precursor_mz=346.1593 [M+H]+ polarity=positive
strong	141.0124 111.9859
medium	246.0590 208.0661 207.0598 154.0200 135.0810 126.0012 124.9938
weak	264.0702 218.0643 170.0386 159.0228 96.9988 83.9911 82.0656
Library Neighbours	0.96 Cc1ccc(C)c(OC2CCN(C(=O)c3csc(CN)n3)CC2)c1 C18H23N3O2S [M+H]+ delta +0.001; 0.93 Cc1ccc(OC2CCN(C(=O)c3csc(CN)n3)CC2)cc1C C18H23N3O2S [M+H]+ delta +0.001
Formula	C18H23N3O2S
Precursor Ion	C18H24N3O2S+
Fragments	141.0124 C5H5N2OS+; 124.9938 C5H3NOS+; 111.9859 C4H2NOS+
Groups	amide; primary amine; benzene ring; piperidine; thiazole
Smiles	Cc1cccc(C)c1OC1CCN(C(=O)c2csc(CN)n2)CC1
Instrument	Bruker timsTOF Pro 2
Collision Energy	40 eV
Ccs	185.5
